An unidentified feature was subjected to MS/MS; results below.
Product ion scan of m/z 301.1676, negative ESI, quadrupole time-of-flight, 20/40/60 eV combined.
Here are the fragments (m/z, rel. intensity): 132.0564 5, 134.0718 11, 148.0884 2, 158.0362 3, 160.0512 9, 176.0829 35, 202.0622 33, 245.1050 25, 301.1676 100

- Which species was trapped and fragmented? [M-H]-
- Fragmentation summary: 245.1050 C12H13N4O2-, 202.0622 C10H8N3O2-, 176.0829 C9H10N3O-
- Give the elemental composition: C16H22N4O2
- Total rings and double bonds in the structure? 8
- Report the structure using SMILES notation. Cc1ccc(-c2n[nH]c(NC(=O)CN3CC(C)(C)C3)c2C)o1
